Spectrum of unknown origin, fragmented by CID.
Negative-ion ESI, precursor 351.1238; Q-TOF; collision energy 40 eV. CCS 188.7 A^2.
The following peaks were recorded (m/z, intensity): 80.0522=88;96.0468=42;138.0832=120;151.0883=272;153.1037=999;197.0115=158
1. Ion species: [M-H]-
2. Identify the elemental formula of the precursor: C16H20ClN4O3-
3. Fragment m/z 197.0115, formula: C8H6ClN2O2-
4. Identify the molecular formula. C16H21ClN4O3
5. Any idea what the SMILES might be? COc1ncc(CNC(=O)N2CCCC3C(=O)N(C)CC32)cc1Cl
